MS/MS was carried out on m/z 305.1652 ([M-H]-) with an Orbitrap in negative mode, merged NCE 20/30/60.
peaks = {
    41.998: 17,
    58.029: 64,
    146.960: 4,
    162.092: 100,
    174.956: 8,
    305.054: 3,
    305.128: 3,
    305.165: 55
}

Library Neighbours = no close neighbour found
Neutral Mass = 306.1732
Formula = C20H22N2O
Fragments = 162.092 C10H12NO-, 58.029 C2H4NO-, 41.998 CNO-
Smiles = Cc1cc2cc(CNC(=O)CCCc3ccccc3)ccc2[nH]1
